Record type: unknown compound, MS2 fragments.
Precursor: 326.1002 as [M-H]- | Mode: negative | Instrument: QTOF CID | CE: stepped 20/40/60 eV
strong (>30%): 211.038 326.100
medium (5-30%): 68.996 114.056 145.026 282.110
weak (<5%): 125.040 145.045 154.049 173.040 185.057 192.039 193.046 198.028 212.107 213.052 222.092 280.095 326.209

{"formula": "C16H16F3NO3", "smiles": "c1cccc(C(F)(F)F)c1C1CC1C(=O)N1CCCC1C(=O)O"}
